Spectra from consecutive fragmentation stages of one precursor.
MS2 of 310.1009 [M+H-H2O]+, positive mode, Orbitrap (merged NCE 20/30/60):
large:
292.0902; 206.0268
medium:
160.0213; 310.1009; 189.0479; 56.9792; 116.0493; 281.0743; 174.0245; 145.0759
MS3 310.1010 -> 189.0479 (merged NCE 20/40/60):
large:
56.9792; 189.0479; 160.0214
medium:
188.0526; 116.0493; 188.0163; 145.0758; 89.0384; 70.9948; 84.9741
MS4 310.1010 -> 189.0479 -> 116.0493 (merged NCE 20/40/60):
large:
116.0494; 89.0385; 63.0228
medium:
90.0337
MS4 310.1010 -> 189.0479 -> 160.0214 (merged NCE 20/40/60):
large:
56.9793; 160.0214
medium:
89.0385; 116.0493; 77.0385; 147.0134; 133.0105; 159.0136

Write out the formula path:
C17H16N3OS+ -(C7H7NO)-> C10H9N2S+ -(CH3N)-> C9H6NS+
FORMULA: C17H17N3O2S
SMILES: OC(CNC(=O)c1csc(-c2ccccc2)n1)c1cccn1C
